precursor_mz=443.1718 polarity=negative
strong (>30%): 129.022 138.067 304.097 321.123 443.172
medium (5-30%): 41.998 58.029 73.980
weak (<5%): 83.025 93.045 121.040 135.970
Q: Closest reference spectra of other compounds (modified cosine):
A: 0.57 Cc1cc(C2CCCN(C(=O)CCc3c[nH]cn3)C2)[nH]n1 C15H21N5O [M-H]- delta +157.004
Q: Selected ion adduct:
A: [M-H]-
Q: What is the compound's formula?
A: C20H25ClN8O2
Q: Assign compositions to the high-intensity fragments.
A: 321.123 C14H18ClN6O-; 304.097 C14H15ClN5O-; 129.022 C5H6ClN2-
Q: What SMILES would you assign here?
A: CCc1n[nH]c(C(=O)N2CC(NC(=O)CCc3cn[nH]c3)C(c3cnn(C)c3)C2)c1Cl
Q: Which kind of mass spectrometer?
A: Orbitrap ID-X
Q: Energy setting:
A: merged NCE 20/45/60
